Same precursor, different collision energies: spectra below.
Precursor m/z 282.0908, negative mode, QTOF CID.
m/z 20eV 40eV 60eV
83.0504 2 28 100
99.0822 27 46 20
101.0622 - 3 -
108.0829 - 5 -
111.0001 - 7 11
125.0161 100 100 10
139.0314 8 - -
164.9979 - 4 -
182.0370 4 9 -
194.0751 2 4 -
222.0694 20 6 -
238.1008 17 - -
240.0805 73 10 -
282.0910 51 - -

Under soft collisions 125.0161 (C7H6Cl-) leads; under hard collisions 83.0504 (C5H7O-) leads.
ADDUCT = [M-H]-
FRAGMENTS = 240.0805 C12H15ClNO2-; 238.1008 C13H17ClNO-; 222.0694 C12H13ClNO-; 125.0161 C7H6Cl-; 111.0001 C6H4Cl-; 99.0822 C6H11O-; 83.0504 C5H7O-
FORMULA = C14H18ClNO3
SMILES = CC(=O)N(Cc1ccc(Cl)cc1)C(C(=O)O)C(C)C
NAME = 2-{N-[(4-chlorophenyl)methyl]acetamido}-3-methylbutanoic acid
